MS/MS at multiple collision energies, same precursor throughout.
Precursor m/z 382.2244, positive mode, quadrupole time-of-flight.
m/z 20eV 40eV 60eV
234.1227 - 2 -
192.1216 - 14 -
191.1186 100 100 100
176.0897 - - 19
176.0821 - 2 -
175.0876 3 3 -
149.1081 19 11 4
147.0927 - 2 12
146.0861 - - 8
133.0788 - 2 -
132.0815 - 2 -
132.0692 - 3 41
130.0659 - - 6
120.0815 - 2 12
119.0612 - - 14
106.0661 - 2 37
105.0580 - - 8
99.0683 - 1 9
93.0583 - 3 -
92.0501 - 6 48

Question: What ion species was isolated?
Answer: [M+H]+
Question: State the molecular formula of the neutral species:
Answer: C21H27N5O2
Question: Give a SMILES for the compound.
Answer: CC1CN(c2ccc(CNC(=O)N(Cc3ccccn3)C3CC3)cn2)CCO1
